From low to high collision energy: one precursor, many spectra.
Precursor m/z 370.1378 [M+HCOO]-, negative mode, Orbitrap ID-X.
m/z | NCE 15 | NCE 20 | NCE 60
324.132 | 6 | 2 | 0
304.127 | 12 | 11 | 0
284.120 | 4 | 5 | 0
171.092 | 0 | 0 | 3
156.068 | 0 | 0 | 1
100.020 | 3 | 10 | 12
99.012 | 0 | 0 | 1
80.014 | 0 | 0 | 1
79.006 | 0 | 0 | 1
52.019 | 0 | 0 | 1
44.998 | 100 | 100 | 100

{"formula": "C16H18F3N3O", "smiles": "Cn1nccc1-c1ccc(CCNC(=O)CCC(F)(F)F)cc1"}
